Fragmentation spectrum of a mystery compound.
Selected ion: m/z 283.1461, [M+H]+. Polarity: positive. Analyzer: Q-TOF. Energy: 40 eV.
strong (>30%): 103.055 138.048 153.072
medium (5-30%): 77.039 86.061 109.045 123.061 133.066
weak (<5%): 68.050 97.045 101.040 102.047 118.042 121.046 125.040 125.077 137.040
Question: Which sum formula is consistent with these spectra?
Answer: C14H19FN2O3
Question: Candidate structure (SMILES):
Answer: COc1ccc(F)cc1C(C)NC(=O)C1CC(O)CN1
